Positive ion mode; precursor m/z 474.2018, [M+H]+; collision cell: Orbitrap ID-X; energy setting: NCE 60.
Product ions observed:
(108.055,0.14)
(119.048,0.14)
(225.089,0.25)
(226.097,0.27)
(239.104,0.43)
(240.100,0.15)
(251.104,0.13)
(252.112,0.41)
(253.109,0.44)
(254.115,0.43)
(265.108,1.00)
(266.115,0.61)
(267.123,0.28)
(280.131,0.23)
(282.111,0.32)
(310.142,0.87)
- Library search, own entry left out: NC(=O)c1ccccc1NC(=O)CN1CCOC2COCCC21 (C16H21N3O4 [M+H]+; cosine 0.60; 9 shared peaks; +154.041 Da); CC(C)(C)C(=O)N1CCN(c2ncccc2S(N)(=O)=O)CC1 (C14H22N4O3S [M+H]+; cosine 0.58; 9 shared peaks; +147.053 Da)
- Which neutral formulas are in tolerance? C20H29F6N3OS (+2.1 ppm), C20H27N9O3S (-2.6 ppm), C30H29ClFNO (+5.0 ppm); 106 CHNOPSFCl formulas within 5 ppm
- What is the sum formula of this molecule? C20H27N9O3S
- Top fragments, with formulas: 310.142 C15H16N7O+, 282.111 C13H12N7O+, 280.131 C14H14N7+, 266.115 C13H12N7+, 254.115 C12H12N7+, 253.109 C14H13N4O+, 251.104 C13H11N6+, 225.089 C11H9N6+
- functional_groups: tertiary amine, sulfonamide, piperazine, morpholine, imidazole, pyrimidine
- Deduced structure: CS(=O)(=O)N1CCN(Cc2cn3cc(-c4cnc(N)nc4)nc(N4CCOCC4)c3n2)CC1
